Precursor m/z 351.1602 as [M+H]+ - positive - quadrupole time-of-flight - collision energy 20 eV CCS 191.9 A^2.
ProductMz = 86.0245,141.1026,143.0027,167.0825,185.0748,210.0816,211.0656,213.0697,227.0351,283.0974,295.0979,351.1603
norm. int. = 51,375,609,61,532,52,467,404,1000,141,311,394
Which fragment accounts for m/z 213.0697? C9H13N2O2S+
If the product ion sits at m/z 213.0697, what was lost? C6H10N4
What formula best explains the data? C15H22N6O2S
Canonical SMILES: CC(C)(C)c1cc(NC(=O)CSc2nnnn2C2CCCC2)on1
